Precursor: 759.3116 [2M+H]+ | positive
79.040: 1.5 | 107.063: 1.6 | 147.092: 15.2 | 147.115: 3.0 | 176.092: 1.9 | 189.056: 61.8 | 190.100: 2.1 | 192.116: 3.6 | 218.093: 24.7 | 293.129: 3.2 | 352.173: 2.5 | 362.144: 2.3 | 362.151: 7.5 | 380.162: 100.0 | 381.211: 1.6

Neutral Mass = 379.1532
Formula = C21H21N3O4
Fragments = 380.162 C21H22N3O4+, 362.151 C21H20N3O3+, 218.093 C11H12N3O2+, 189.056 C11H9O3+, 147.092 C9H11N2+
Smiles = c1cc(OC)c2oc(C(=O)NC3CCCN(c4cccnc4)C3=O)c(C)c2c1
Name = 7-methoxy-3-methyl-N-[2-oxo-1-(pyridin-3-yl)piperidin-3-yl]-1-benzofuran-2-carboxamide
Instrument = Bruker timsTOF Pro 2
Collision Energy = 60 eV
Ccs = 272.0
